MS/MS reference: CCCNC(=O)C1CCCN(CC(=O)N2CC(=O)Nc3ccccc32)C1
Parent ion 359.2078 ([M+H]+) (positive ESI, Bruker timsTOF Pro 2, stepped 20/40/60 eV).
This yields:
# below 5%
98.061,98.097,112.076,126.092,152.071
# 5-30%
96.082,124.077,140.108
# above 30% of base peak
183.150,359.209
CCS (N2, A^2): 193.5
